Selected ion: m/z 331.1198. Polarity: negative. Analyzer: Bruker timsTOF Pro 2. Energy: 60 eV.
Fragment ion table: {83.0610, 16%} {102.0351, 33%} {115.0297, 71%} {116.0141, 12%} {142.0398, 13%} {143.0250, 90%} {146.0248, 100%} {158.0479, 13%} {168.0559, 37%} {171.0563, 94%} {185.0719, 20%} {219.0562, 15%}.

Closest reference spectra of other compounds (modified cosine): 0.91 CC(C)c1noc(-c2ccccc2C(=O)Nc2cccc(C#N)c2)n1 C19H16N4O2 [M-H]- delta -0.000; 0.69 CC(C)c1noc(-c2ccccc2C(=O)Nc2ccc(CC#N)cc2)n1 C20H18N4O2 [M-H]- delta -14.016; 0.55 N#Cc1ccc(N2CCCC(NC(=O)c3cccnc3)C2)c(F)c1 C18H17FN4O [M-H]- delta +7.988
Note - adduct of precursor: [M-H]-
Neutral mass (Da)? 332.1273
State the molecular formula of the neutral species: C19H16N4O2
Contained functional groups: amide; nitrile; benzene ring
Name: N-(4-cyanophenyl)-2-[3-(propan-2-yl)-1,2,4-oxadiazol-5-yl]benzamide
Predicted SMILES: CC(C)c1noc(-c2ccccc2C(=O)Nc2ccc(C#N)cc2)n1
